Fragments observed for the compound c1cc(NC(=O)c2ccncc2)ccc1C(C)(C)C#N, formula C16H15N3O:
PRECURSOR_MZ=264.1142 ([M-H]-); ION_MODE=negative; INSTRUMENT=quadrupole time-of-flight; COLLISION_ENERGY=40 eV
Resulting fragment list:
{"ms2": [
  {"mz": 78.036, "relInt": 100, "ann": "C5H4N-"},
  {"mz": 158.062, "relInt": 3, "ann": "C10H8NO-"},
  {"mz": 171.056, "relInt": 11, "ann": "C10H7N2O-"},
  {"mz": 237.104, "relInt": 61, "ann": "C15H13N2O-"},
  {"mz": 248.083, "relInt": 19, "ann": "C15H10N3O-"}
]}
CCS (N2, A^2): 169.4
